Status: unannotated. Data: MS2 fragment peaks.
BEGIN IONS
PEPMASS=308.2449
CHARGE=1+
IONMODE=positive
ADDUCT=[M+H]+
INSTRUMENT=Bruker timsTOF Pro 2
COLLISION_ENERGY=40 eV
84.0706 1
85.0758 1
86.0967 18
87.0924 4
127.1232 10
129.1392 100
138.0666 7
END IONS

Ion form [M+H]+; neutral M computed as 308.2449 - 1.0073 = 307.2376.
Within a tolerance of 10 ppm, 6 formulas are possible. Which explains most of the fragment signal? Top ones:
C16H29N5O +1.3 ppm, 99%
C13H30FN5O2 -2.4 ppm, 94%
C14H34N3O2P -4.0 ppm, 94%
C13H33N5OS -9.6 ppm, 94%
Most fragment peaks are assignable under C16H29N5O, so it is kept (+1.3 ppm, RDBE 5).
Which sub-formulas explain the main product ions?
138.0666 C6H8N3O+, loss of C10H22N2
129.1392 C7H17N2+, loss of C9H13N3O
127.1232 C7H15N2+, loss of C9H15N3O
87.0924 C4H11N2+, loss of C12H19N3O
86.0967 C5H12N+, loss of C11H18N4O
Substructures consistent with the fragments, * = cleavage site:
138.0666 *C(=O)Nc1c(C)nn(*)c1C
129.1392 *N1CCN(CCC)CC1
127.1232 *N1CCN(CCC)CC1
87.0924 *N1CCN(*)CC1
It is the C16H29N5O compound drawn as CCCN1CCN(C(=O)Nc2c(C)nn(C(C)C)c2C)CC1.
